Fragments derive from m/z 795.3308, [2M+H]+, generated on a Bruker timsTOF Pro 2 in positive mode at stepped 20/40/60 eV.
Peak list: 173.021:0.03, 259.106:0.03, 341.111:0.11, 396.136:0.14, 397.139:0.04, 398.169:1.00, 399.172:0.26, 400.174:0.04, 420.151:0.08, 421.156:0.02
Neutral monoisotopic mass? 397.1613. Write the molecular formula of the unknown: C19H22F3N3O3. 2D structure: O=C1CC(C(=O)N2CCN(C(=O)c3cccc(C(F)(F)F)c3)CC2)CN1CC. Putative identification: 1-ethyl-4-{4-[3-(trifluoromethyl)benzoyl]piperazine-1-carbonyl}pyrrolidin-2-one.
